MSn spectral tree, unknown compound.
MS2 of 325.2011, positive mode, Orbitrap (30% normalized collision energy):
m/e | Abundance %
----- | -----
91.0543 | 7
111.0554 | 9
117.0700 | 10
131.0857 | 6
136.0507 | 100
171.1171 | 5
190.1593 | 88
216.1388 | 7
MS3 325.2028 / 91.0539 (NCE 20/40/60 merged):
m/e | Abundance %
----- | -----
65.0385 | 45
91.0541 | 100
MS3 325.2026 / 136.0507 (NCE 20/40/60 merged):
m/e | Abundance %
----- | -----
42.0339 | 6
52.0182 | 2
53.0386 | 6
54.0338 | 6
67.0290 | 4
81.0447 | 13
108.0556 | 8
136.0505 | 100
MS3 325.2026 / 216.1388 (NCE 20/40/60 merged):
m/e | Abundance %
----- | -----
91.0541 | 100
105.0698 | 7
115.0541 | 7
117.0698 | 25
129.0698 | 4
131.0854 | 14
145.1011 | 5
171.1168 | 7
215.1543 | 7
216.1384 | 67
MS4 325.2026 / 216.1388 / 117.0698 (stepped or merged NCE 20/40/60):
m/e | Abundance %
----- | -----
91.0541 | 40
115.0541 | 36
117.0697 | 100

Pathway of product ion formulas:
C19H25N4O+, minus C12H18N4O gives C7H7+
C19H25N4O+, minus C13H19N gives C6H6N3O+
C19H25N4O+, minus C5H7N3 gives C14H18NO+, minus C5H9NO gives C9H9+
Question: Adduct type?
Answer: [M+H]+
Question: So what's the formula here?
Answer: C19H24N4O
Question: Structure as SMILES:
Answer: Cc1nnccc1NC(=O)N1CCC(CCc2ccccc2)CC1
